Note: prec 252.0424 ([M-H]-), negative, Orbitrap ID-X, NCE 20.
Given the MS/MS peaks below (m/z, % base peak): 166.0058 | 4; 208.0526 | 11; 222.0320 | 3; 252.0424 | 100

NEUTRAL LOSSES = CH2O (formaldehyde) to 222.0320, CO2 (carbon dioxide) to 208.0526
FORMULA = C12H12ClNO3
SMILES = c1cccc(Cl)c1CN1CC(C(=O)O)CC1=O
